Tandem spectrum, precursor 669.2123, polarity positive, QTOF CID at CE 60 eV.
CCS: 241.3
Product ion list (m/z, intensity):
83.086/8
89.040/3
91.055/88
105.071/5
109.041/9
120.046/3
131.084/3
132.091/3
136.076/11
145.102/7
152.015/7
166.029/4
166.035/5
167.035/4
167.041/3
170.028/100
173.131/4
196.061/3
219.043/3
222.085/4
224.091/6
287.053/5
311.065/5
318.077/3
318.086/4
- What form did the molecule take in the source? [2M+H]+
- MolecularFormula: C13H22N2O4S2
- MS2 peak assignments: 170.028 C7H8NO2S+; 91.055 C7H7+; 83.086 C6H11+
- Informative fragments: 91.055 = benzyl/tropylium
- Substructures: sulfonamide; benzene ring
- Name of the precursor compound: 3-[(3,3-dimethylbutanesulfonamido)methyl]benzene-1-sulfonamide
- Connectivity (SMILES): O=S(N)(=O)c1cccc(CNS(=O)(=O)CCC(C)(C)C)c1
